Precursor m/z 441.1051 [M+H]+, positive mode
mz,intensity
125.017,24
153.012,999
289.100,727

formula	C21H20N4O3S2
smiles	C1C(c2cccs2)=NN(C(=O)CSc2ncccn2)C1c1cccc(OC)c1OC
instrument	Orbitrap ID-X
collision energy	NCE 20
